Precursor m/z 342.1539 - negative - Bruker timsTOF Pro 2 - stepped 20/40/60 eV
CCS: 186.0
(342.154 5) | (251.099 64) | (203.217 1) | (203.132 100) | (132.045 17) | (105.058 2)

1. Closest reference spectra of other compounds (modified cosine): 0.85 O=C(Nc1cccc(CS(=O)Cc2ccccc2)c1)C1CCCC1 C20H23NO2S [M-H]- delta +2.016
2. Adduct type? [M-H]-
3. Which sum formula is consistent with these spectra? C20H25NO2S
4. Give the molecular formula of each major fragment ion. 251.099 C13H17NO2S-; 203.132 C13H17NO-; 132.045 C8H6NO-
5. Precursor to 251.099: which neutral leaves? C7H7
6. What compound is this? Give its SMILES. CCC(C)(C)C(=O)Nc1cccc(CS(=O)Cc2ccccc2)c1
